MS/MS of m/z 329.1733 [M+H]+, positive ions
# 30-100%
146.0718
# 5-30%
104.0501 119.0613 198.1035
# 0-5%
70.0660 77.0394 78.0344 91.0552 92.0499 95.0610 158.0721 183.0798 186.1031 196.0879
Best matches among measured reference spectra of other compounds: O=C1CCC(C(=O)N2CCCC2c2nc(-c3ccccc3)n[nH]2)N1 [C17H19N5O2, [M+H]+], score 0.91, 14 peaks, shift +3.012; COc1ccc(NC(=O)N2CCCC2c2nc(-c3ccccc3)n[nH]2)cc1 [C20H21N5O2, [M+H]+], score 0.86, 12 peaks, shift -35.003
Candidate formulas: C11H23F3N6S (+1.0 ppm), C10H22F2N6O4 (-3.2 ppm), C16H20N6O2 (+3.8 ppm), C12H26ClFN4O3 (-5.3 ppm); 41 CHNOPSFCl formulas within 10 ppm
Which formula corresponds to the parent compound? C16H20N6O2
Fragment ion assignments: 198.1035 C12H12N3+; 146.0718 C8H8N3+; 119.0613 C7H7N2+; 104.0501 C7H6N+; 70.0660 C4H8N+
Structure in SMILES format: CC(NC(N)=O)C(=O)N1CCCC1c1nc(-c2ccccc2)n[nH]1
Which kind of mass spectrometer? Bruker timsTOF Pro 2
Energy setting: 60 eV
